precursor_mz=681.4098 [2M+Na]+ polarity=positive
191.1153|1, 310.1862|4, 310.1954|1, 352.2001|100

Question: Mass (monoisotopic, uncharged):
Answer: 329.2103
Question: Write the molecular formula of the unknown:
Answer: C19H27N3O2
Question: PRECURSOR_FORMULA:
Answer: C38H54N6NaO4+
Question: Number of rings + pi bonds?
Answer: 8
Question: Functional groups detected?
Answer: amide, lactam, tertiary amine, benzene ring, piperidine
Question: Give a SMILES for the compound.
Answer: CC1CCCCN1C(=O)CN1CCNC(=O)CC1c1ccccc1
Question: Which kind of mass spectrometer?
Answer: Bruker timsTOF Pro 2
Question: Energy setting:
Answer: 60 eV
Question: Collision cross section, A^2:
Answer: 258.0
